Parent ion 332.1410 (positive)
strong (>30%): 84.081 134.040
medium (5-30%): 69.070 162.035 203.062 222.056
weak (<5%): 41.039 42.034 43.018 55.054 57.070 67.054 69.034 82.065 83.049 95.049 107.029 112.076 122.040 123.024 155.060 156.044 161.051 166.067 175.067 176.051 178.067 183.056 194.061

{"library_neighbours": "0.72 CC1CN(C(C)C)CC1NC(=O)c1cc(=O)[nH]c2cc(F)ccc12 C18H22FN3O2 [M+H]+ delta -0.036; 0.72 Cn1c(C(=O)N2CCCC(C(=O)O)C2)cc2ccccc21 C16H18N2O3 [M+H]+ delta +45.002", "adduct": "[M+H]+", "candidate_formulas": "C10H18FN9OS (-0.5 ppm), C9H20ClF2N7O2 (+0.7 ppm), C11H26ClN3O4S (+1.4 ppm), C17H18FN3O3 (+1.5 ppm), C14H23Cl2N5 (+2.0 ppm); 26 CHNOPSFCl formulas within 5 ppm", "formula": "C17H18FN3O3", "groups": "amide; lactam; benzene ring; aryl fluoride", "smiles": "Cc1oc(-c2ccccc2F)nc1C(=O)NC1C(=O)NCCC1C", "instrument": "Orbitrap ID-X", "collision_energy": "NCE 60%"}
